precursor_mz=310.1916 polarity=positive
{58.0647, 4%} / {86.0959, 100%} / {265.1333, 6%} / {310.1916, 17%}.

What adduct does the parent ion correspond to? [M+H]+. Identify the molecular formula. C19H23N3O. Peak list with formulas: 265.1333 C17H17N2O+, 86.0959 C5H12N+, 58.0647 C3H8N+. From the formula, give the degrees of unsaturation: 10. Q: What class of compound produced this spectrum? Organoheterocyclic compounds > Benzopyrazoles > Indazoles. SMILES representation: C(CCOc1nn(Cc2ccccc2)c2ccccc12)N(C)C. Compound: Benzydamine. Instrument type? Orbitrap ID-X. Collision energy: NCE 20%.
